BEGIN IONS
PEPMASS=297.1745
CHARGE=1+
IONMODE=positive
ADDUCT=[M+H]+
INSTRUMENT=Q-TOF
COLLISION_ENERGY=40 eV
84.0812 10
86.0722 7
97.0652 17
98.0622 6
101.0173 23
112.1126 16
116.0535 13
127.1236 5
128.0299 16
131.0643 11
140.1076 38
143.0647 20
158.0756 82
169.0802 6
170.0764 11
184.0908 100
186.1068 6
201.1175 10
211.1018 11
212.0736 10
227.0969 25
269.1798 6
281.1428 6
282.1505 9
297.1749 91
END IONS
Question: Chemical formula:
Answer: C14H24N4OS
Question: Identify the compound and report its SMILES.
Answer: CC(C)CC1C(=O)NCCN1c1nc(C(C)(C)C)ns1
